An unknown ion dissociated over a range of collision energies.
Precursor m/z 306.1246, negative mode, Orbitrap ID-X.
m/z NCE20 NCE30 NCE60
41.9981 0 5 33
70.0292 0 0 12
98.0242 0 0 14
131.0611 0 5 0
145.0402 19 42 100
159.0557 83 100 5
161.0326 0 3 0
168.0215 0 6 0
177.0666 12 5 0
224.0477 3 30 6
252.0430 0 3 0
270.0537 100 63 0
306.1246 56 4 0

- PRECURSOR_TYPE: [M-H]-
- Empirical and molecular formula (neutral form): C18H17N3O2
- Predicted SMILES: Cc1ccc(C)c(NC(=O)Cn2cnc3ccccc3c2=O)c1
